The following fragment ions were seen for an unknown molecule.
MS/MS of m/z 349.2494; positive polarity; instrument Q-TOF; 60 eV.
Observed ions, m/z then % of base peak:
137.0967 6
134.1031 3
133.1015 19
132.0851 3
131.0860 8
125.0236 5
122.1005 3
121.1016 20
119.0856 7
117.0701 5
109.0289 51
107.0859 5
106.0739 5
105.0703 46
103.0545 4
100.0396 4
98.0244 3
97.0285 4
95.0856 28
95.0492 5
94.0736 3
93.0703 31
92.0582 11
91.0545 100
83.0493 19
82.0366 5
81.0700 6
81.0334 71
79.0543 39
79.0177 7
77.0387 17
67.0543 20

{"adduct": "[M+H]+", "neutral_mass": "348.2413", "precursor_ion": "C20H33N2O3+", "fragments": "109.0289 C6H5O2+, 91.0545 C7H7+, 81.0334 C5H5O+", "formula": "C20H32N2O3", "rdbe": "6", "groups": "amide, tertiary amine, furan", "smiles": "CCN(CC)Cc1ccc(C(=O)NCC2CCC3(CCCCC3)O2)o1"}
